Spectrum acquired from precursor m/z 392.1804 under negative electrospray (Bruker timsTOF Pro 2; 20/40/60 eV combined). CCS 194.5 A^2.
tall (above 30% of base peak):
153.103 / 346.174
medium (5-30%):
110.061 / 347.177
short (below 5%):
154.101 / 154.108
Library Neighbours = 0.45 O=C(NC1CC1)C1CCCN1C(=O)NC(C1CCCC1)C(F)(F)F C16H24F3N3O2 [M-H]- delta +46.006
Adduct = [M+HCOO]-
Neutral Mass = 347.1821
Candidate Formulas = C16H24F3N3O2 (+0.4 ppm), C10H26FN5O7 (+1.6 ppm), C12H26N7O3P (-3.7 ppm), C18H31ClFNS (-8.0 ppm); 35 CHNOPSFCl formulas within 10 ppm
Formula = C16H24F3N3O2
Precursor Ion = C17H25F3N3O4-
Fragments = 346.174 C16H23F3N3O2-, 153.103 C8H13N2O-, 110.061 C6H8NO-
Smiles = C(NC(=O)N1CC2CCCC2(C(N)=O)C1)(C1CCCC1)C(F)(F)F
